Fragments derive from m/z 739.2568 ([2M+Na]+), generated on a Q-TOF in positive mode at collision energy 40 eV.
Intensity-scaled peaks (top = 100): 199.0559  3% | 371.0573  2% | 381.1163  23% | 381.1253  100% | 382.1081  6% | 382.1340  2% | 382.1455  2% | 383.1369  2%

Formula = C19H19FN2O4
